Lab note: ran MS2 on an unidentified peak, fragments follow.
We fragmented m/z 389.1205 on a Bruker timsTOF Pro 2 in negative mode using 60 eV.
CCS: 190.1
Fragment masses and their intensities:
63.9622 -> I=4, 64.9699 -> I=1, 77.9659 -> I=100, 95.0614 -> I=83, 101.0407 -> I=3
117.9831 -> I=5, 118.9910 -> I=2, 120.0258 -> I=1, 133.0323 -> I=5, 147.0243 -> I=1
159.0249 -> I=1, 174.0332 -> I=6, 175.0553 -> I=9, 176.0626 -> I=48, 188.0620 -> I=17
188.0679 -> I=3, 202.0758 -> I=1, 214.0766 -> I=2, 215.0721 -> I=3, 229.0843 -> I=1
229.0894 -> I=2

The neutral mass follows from [M-H]- as 389.1205 + 1.0073 = 390.1278 Da.
Elemental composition C17H19FN6O2S (+0.9 ppm, RDBE 11), picked from 150 formulas within 10 ppm.
The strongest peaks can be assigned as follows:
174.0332 C5H8N3O2S-, loss of C12H10FN3
95.0614 C5H7N2-, loss of C12H11FN4O2S
77.9659 NO2S-, loss of C17H18FN5
63.9622 O2S-, loss of C17H18FN6
Result: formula C17H19FN6O2S, SMILES CCn1cc(S(=O)(=O)NC2CCc3nnc(-c4ccc(F)cc4)n3C2)cn1
